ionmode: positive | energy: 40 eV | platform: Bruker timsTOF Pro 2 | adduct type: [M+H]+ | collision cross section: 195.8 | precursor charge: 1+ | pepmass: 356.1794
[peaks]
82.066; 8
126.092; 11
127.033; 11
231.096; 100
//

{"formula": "C20H25N3OS", "fragments": "231.096 C13H15N2S+; 127.033 C5H7N2S+; 126.092 C7H12NO+; 82.066 C5H8N+", "groups": "amide, secondary amine, benzene ring, pyrrolidine, thiazole", "name": "N-(6-phenyl-4,5,6,7-tetrahydro-1,3-benzothiazol-2-yl)-3-(pyrrolidin-3-yl)propanamide", "smiles": "O=C(CCC1CCNC1)Nc1nc2c(s1)CC(c1ccccc1)CC2"}
